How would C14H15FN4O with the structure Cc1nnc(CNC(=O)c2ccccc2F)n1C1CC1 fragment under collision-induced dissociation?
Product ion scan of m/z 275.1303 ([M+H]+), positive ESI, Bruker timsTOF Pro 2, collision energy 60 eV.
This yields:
73.0076; 3 "C6H+" / 74.0160; 13 / 75.0233; 22 "C6H3+" / 95.0297; 100 "C6H4F+" / 123.0245; 69 "C7H4FO+"
